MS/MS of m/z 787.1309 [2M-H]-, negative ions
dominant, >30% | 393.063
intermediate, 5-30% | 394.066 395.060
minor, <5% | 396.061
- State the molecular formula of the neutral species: C19H14ClF3N2O2
- Looking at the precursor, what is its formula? C38H27Cl2F6N4O4-
- Instrument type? Bruker timsTOF Pro 2
- Collision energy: 20 eV
- Collision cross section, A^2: 269.8
